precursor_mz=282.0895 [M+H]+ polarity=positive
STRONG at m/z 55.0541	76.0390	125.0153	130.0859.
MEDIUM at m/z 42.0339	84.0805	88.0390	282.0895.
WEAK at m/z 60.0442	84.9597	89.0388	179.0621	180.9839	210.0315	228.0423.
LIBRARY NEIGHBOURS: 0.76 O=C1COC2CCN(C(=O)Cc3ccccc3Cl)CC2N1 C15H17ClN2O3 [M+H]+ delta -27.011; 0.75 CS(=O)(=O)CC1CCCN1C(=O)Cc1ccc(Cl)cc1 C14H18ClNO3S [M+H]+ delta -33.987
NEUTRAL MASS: 281.0819
CANDIDATE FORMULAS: C13H8FN7 (-1.1 ppm), C14H16ClNO3 (+1.3 ppm), C10H17F2N3S2 (-3.5 ppm), C12H12FN3O4 (+3.7 ppm); 17 CHNOPSFCl formulas within 5 ppm
FORMULA: C14H16ClNO3
PRECURSOR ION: C14H17ClNO3+
DIAGNOSTIC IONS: 125.0153 = chlorobenzyl
RDBE: 7
SMILES: O=C(O)CN(CC1CC1)C(=O)Cc1ccc(Cl)cc1
INSTRUMENT: Orbitrap ID-X
COLLISION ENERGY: merged NCE 20/30/60
